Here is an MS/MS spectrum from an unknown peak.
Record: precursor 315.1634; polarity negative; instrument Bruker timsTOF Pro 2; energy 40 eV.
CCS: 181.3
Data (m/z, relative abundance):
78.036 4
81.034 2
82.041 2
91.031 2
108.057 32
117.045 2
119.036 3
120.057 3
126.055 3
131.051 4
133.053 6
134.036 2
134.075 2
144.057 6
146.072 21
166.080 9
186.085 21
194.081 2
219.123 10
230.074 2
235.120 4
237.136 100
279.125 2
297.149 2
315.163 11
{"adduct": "[M-H]-", "neutral_mass": "316.1711", "precursor_ion": "C14H21F2N4O2-", "fragments": "237.136 C11H17N4O2-, 235.120 C11H15N4O2-, 186.085 C8H10F2N3-, 146.072 C8H8N3-, 120.057 C6H6N3-, 119.036 C5H3N4-", "formula": "C14H22F2N4O2", "rdbe": "5", "groups": "amide; alcohol; aniline nitrogen; pyrazole", "smiles": "CC(C)C(CO)NC(=O)c1cnn2c1NC(C)CC2C(F)F"}
